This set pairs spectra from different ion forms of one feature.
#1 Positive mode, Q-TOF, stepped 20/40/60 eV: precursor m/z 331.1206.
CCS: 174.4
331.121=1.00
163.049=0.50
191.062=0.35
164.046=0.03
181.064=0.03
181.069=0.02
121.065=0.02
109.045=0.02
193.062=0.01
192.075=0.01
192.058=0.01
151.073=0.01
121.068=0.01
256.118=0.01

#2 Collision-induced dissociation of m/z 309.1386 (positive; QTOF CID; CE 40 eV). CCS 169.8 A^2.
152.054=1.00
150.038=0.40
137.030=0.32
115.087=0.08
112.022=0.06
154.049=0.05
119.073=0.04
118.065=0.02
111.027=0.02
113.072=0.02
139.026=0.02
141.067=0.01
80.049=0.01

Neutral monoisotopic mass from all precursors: 308.1314 from 331.1206 as [M+Na]+, 308.1313 from 309.1386 as [M+H]+.
1. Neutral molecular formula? C14H20N4O2S
2. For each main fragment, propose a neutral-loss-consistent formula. from the [M+H]+ precursor, 152.054 C8H10NS+; 150.038 C8H8NS+; 137.030 C7H7NS+; 115.087 C5H11N2O+; 112.022 C5H6NS+
3. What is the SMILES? N(C(=O)NC(c1nc(C)cs1)C1CC1)C1CCN(C)C1=O
4. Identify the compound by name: 1-[cyclopropyl(4-methyl-1,3-thiazol-2-yl)methyl]-3-(1-methyl-2-oxopyrrolidin-3-yl)urea
